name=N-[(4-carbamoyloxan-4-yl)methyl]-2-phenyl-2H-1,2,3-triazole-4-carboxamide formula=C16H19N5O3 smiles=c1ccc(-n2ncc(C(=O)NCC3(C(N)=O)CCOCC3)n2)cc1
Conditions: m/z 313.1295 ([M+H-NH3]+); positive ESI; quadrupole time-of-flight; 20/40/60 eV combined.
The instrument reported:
pic 77.039 / 0.06 | pic 89.039 / 0.10 | pic 97.065 / 0.46 | pic 116.050 / 0.11 | pic 117.045 / 0.17 | pic 172.051 / 1.00 | pic 189.078 / 0.09 | pic 201.078 / 0.04 | pic 255.124 / 0.31 | pic 267.124 / 0.08 | pic 285.135 / 0.28 | pic 313.129 / 0.06
CCS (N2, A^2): 175.2
